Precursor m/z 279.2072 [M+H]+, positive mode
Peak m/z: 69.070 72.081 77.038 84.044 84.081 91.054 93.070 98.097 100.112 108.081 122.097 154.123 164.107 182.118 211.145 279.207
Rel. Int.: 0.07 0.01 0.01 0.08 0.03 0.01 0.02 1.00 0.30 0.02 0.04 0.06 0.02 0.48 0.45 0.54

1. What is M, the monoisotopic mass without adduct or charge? 278.1994
2. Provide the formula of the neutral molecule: C16H26N2O2
3. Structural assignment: C=C(C)CN(CC)C(=O)C1CC(=O)N(C2CCCC2)C1
4. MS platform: Bruker timsTOF Pro 2
5. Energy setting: 20/40/60 eV combined
6. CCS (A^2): 169.4
